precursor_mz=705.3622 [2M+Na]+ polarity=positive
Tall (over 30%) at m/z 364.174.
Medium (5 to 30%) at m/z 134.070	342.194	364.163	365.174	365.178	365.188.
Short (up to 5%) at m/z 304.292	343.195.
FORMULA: C18H23N5O2
PRECURSOR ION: C36H46N10NaO4+
FRAGMENTS: 364.174 C18H23N5NaO2+, 134.070 C5H9N3Na+
RDBE: 10
SMILES: n12c(C)nnc1CNC(C(=O)NCC1(c3ccccc3OC)CC1)C2
NAME: N-{[1-(2-methoxyphenyl)cyclopropyl]methyl}-3-methyl-5H,6H,7H,8H-[1,2,4]triazolo[4,3-a]pyrazine-6-carboxamide
INSTRUMENT: Bruker timsTOF Pro 2
COLLISION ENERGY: 60 eV
CCS: 266.9
